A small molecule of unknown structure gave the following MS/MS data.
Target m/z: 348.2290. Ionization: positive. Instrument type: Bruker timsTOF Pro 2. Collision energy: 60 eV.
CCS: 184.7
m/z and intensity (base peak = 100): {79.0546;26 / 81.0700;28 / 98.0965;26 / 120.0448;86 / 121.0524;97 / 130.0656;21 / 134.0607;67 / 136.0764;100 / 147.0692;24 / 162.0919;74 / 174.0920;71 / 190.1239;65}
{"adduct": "[M+H]+", "formula": "C19H29N3O3", "smiles": "COc1ccccc1N1CCC(NC(=O)N2CCCC(CO)C2)CC1", "name": "3-(hydroxymethyl)-N-[1-(2-methoxyphenyl)piperidin-4-yl]piperidine-1-carboxamide"}
